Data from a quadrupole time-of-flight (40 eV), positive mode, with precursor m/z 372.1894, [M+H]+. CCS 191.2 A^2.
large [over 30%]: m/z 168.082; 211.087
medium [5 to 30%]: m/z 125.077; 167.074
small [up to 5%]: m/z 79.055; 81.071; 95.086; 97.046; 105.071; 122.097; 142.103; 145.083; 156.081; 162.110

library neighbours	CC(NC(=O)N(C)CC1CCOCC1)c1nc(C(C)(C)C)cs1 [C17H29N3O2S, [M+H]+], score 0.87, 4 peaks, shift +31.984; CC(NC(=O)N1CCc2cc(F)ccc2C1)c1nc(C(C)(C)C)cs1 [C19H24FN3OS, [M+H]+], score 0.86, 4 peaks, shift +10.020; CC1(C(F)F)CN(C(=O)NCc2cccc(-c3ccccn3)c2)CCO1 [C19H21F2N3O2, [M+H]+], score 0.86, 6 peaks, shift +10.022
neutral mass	371.1809
candidate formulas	C21H23F2N3O (+3.2 ppm), C11H21F4N9O (+4.3 ppm), C15H25N5O6 (+4.4 ppm), C15H28ClF2N3O3 (+9.2 ppm); 56 CHNOPSFCl formulas within 10 ppm
formula	C21H23F2N3O
precursor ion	C21H24F2N3O+
fragments	211.087 C13H11N2O+, 168.082 C9H11FNO+, 167.074 C9H10FNO+
smiles	O=C(NCc1cccc(-c2ccccn2)c1)NC1CCC2(CC1)CC2(F)F
name	3-{1,1-difluorospiro[2.5]octan-6-yl}-1-{[3-(pyridin-2-yl)phenyl]methyl}urea
